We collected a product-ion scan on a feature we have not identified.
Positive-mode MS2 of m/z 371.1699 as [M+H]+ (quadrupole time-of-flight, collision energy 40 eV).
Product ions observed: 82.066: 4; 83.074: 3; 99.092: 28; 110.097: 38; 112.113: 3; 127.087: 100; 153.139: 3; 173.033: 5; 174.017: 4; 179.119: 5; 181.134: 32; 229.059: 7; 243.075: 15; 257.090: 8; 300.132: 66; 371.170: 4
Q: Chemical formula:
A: C17H21F3N4O2
Q: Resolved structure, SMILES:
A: CN1CCC(N2CCC(NC(=O)c3cccc(C(F)(F)F)n3)CC2)C1=O
